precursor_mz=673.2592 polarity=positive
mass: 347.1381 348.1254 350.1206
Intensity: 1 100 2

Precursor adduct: [2M+Na]+
Molecular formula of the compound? C16H23NO4S
Instrument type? Bruker timsTOF Pro 2
CE: 20 eV
CCS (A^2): 247.0
